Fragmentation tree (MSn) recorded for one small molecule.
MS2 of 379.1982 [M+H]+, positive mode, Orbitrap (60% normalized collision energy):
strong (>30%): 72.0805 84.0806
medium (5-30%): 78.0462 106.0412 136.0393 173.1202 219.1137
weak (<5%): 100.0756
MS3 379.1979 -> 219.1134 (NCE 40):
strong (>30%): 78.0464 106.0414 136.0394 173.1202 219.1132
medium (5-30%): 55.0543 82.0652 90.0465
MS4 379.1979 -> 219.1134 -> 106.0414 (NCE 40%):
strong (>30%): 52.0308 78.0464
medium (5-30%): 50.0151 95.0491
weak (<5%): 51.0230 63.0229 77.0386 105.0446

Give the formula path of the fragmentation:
C18H27N4O5+ -(C6H12N2O3)-> C12H15N2O2+ -(C5H9N2O)-> C7H6O+
{"formula": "C18H26N4O5", "class": "Amino acids, peptides, and analogues", "smiles": "C(=O)(C(N)CCCCNC(=O)OCc1ccc([N+](=O)[O-])cc1)N1CCCC1"}
